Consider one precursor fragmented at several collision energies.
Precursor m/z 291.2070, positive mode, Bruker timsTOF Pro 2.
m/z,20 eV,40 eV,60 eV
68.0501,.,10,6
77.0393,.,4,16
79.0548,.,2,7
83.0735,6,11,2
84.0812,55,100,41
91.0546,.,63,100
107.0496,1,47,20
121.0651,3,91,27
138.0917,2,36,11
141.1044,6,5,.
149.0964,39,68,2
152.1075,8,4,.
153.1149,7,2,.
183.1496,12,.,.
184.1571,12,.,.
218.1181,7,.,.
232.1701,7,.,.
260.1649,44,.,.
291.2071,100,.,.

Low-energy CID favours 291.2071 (C17H27N2O2+), whereas high-energy CID favours 91.0546 (C7H7+).
1. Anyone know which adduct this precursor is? [M+H]+
2. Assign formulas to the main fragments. 260.1649 C16H22NO2+, 184.1571 C10H20N2O+, 183.1496 C10H19N2O+, 149.0964 C10H13O+, 138.0917 C8H12NO+, 121.0651 C8H9O+, 107.0496 C7H7O+, 91.0546 C7H7+
3. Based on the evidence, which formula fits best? C17H26N2O2
4. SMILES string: Cc1ccccc1OC(CC)C(=O)N1CCCC(NC)C1
5. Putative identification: 1-[3-(methylamino)piperidin-1-yl]-2-(2-methylphenoxy)butan-1-one
